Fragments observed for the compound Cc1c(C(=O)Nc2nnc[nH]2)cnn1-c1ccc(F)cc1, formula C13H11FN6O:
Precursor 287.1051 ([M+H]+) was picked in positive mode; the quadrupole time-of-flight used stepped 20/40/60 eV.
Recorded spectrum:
strong (>30%): 95.031 [C6H4F+] 203.060 [C11H8FN2O+] 287.106 [C13H12FN6O+]
medium (5-30%): 136.055 148.056 175.066 [C10H8FN2+] 203.068
